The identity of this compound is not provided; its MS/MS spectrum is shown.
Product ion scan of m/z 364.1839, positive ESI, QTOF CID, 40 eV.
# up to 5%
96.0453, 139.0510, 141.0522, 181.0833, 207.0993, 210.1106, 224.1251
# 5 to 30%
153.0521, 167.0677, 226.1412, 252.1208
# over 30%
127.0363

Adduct [M+H]+ -> M = 364.1839 - 1.0073 = 363.1766 Da
Only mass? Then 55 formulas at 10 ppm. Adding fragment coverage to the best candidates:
C14H21N9O3 -0.3 ppm, 100%
C16H24F3N3O3 -1.0 ppm, 100%
C19H23F2N3O2 +2.2 ppm, 100%
C13H25N5O7 +3.4 ppm, 100%
C18H25N3O5 -7.7 ppm, 100%
Coverage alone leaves C19H23F2N3O2 and C14H21N9O3 tied. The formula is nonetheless C19H23F2N3O2 (+2.2 ppm, RDBE 9).
The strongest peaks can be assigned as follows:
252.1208 C14H16F2NO+, loss of C5H8N2O
226.1412 C13H18F2N+, loss of C6H6N2O2
167.0677 C10H9F2+, loss of C9H15N3O2
153.0521 C9H7F2+, loss of C10H17N3O2
141.0522 C8H7F2+, loss of C11H17N3O2
127.0363 C7H5F2+, loss of C12H19N3O2
Explained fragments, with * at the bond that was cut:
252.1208 *C(=O)N1CCC(CCc2ccc(F)cc2F)CC1
226.1412 *N1CCC(CCc2ccc(F)cc2F)CC1
153.0521 *C(*)CCc1ccc(F)cc1F
141.0522 *CCc1ccc(F)cc1F
Our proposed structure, Cc1cc(CNC(=O)N2CCC(CCc3ccc(F)cc3F)CC2)no1, matches the formula C19H23F2N3O2.
